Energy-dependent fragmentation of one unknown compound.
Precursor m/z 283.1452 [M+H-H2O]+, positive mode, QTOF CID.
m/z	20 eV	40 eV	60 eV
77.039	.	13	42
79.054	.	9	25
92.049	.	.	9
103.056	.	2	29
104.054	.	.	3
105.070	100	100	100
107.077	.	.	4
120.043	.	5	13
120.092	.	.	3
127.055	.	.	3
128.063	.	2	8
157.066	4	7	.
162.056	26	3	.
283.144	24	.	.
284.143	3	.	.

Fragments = 79.054 C6H7+, 77.039 C6H5+
Formula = C17H20N2O3
Name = 1-[(furan-2-yl)(phenyl)methyl]-3-[(1-hydroxycyclobutyl)methyl]urea
Smiles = C(NC(=O)NCC1(O)CCC1)(c1ccccc1)c1ccco1
